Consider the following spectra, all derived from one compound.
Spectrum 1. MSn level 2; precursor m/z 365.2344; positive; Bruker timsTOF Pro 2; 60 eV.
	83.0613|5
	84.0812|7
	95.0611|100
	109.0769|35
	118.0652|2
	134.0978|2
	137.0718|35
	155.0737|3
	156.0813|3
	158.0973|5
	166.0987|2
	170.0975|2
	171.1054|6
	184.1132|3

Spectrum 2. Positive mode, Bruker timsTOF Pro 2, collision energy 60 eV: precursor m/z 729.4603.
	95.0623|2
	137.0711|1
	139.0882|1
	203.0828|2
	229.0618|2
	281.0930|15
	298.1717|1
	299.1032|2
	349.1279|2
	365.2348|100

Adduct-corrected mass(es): 364.2271 from 365.2344 as [M+H]+; 364.2265 from 729.4603 as [2M+H]+.
{"formula": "C22H28N4O", "fragments": "from the [2M+H]+ precursor, 365.2348 C22H29N4O+", "smiles": "CCc1cccc2c(C3CCN(C(=O)CCc4cncn4C)CC3)c[nH]c12"}
